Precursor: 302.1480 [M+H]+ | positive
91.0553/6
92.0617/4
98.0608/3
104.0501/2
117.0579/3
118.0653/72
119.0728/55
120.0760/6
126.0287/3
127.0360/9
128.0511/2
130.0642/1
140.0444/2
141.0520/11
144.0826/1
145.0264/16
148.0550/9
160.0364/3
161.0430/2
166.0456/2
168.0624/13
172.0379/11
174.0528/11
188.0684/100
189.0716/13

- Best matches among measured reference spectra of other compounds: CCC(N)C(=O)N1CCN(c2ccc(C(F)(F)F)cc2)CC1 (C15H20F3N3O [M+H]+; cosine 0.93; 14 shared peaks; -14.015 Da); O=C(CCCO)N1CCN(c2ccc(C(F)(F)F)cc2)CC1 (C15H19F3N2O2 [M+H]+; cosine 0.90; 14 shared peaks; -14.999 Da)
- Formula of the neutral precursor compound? C14H18F3N3O
- Which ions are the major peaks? 188.0684 C9H9F3N+, 119.0728 C8H9N+, 118.0653 C8H8N+
- Can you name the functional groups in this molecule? amide; primary amine; aniline nitrogen; benzene ring; piperazine; trifluoromethyl
- Any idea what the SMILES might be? CC(N)C(=O)N1CCN(c2ccc(C(F)(F)F)cc2)CC1
- Which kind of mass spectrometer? Bruker timsTOF Pro 2
- CE: 60 eV
- CCS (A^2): 167.8
